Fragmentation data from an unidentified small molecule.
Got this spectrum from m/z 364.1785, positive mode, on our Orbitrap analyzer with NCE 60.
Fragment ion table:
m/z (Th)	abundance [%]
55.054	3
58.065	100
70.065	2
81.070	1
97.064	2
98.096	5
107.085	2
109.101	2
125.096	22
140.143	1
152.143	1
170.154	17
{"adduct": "[M+H]+", "formula": "C19H26ClN3O2", "smiles": "o1nc(-c2cccc(Cl)c2)nc1CCN1CCCC(CO)(C(C)C)C1"}
